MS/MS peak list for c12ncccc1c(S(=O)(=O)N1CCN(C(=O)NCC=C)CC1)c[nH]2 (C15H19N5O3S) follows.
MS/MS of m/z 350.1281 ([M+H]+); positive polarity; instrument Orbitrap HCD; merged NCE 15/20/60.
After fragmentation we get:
m/z | RA | ion
:--- | :--- | :---
267.091 | 100 | C11H15N4O2S+
203.129 | 6 | 
181.007 | 5 | C7H5N2O2S+
149.038 | 4 | C4H9N2O2S+
145.039 | 8 | 
133.040 | 32 | 
119.060 | 15 | C7H7N2+
117.045 | 9 | C7H5N2+
87.091 | 18 | C4H11N2+
86.084 | 2 | C4H10N2+
85.076 | 18 | C4H9N2+
83.060 | 3 | C4H7N2+
56.049 | 8 | C3H6N+
44.049 | 5 | C2H6N+
